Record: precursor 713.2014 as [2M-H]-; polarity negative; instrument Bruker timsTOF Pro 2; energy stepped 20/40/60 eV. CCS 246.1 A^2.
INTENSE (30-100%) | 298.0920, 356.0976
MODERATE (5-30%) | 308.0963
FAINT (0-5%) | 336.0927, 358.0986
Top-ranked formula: C16H20FNO5S. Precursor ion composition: C32H39F2N2O10S2-. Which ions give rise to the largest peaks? 356.0976 C16H19FNO5S-; 308.0963 C15H18NO4S-; 298.0920 C14H17FNO3S-. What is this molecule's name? 2-{4-[(3-cyclopropylpiperidin-1-yl)sulfonyl]-2-fluorophenoxy}acetic acid. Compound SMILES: O=C(O)COc1ccc(S(=O)(=O)N2CCCC(C3CC3)C2)cc1F.
